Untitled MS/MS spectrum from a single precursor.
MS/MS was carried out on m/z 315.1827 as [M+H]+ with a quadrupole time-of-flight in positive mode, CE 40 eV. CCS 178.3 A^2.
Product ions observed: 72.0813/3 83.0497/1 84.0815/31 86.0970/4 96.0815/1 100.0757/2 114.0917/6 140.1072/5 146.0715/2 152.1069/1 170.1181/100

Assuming [M+H]+, subtracting the adduct gives 315.1827 - 1.0073 = 314.1754 Da for the neutral.
formula_candidates=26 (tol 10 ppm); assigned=C17H22N4O2; error=+3.7 ppm; rdbe=9
Taking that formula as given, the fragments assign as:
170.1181 C9H16NO2+, loss of C8H7N3
140.1072 C8H14NO+, loss of C9H9N3O
114.0917 C6H12NO+, loss of C11H11N3O
86.0970 C5H12N+, loss of C12H11N3O2
84.0815 C5H10N+, loss of C12H13N3O2
Substructures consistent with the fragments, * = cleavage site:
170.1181 *CN1CC(C)OC2(CCOC2)C1
The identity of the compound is CC1CN(Cc2ncnn2-c2ccccc2)CC2(CCOC2)O1, formula C17H22N4O2.
